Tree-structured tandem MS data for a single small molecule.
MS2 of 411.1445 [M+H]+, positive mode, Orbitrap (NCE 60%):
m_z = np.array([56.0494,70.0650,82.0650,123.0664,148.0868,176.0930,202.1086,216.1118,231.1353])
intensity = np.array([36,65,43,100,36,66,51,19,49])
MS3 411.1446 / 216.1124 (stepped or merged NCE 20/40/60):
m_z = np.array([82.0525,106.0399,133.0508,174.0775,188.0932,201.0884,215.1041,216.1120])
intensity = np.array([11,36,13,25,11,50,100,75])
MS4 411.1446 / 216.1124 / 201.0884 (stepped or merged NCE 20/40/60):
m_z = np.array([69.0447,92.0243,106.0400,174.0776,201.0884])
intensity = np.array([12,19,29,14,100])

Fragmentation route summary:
C19H20ClN8O+, minus C7H6ClN5 gives C12H14N3O+, minus CH3 gives C11H11N3O+
{"formula": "C19H19ClN8O", "smiles": "Cc1nc2cncc(N3CCN(Cc4nc5ccc(Cl)cc5c(=O)[nH]4)CC3)n2n1"}
